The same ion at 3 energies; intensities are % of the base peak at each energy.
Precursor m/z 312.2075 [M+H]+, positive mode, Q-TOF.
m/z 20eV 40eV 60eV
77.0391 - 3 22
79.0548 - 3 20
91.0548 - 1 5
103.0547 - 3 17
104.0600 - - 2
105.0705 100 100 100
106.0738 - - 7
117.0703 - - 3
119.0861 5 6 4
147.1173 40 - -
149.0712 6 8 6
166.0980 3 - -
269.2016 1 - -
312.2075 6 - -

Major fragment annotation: 147.1173 C11H15+, 105.0705 C8H9+, 103.0547 C8H7+, 79.0548 C6H7+, 77.0391 C6H5+. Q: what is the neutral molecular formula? C19H25N3O. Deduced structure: CC(C)Cc1ccccc1CNC(=O)c1cc(C2CC2)n(C)n1.
